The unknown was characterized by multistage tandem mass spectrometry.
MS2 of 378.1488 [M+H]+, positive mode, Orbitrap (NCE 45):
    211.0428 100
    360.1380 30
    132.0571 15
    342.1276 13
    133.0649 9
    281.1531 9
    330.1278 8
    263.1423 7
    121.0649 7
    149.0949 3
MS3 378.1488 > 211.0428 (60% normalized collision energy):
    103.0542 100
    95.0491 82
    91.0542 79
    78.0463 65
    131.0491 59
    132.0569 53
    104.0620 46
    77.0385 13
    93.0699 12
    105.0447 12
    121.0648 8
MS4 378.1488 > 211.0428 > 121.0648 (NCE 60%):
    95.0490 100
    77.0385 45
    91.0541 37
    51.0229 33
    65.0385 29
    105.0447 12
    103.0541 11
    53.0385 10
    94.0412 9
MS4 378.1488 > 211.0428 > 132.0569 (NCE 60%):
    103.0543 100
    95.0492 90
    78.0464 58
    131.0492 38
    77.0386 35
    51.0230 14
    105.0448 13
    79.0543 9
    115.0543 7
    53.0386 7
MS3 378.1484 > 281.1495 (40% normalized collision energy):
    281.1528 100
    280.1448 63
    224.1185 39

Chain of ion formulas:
C18H24N3O4S+ -(C8H13N3O)-> C10H11O3S+ -(CH3O2S)-> C9H8O+
{"formula": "C18H23N3O4S", "smiles": "CCc1ccc(S(C)(=O)=O)cc1C(=O)Nc1cc(C2CCOCC2)[nH]n1"}
